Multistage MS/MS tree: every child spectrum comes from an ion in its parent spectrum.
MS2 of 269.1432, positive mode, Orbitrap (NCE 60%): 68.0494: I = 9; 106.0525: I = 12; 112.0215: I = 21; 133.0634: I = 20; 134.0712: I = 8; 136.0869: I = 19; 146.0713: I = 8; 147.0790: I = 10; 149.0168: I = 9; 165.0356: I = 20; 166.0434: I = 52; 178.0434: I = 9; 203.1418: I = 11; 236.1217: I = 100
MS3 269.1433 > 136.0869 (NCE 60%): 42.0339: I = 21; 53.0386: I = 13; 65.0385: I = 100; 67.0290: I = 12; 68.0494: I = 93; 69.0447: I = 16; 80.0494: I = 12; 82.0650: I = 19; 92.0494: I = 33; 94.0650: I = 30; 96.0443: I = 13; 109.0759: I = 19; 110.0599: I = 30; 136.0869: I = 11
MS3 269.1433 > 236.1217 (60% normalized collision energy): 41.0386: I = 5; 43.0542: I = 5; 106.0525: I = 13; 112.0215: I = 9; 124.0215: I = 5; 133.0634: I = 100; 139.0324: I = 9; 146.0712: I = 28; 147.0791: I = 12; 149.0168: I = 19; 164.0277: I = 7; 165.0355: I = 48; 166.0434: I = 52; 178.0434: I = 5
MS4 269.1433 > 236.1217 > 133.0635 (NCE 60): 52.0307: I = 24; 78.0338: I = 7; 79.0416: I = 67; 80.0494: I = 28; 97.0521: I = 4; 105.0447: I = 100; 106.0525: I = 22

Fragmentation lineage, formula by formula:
C12H21N4OS+ -(C5H11NOS)-> C7H10N3+
C12H21N4OS+ -(H3NO)-> C12H18N3S+ -(C5H11S)-> C7H7N3+
Which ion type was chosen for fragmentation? [M+H]+
Empirical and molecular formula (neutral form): C12H20N4OS
Translate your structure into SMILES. C1Cc2ncnc(NCCC(C)C)c2S(=N)(=O)C1
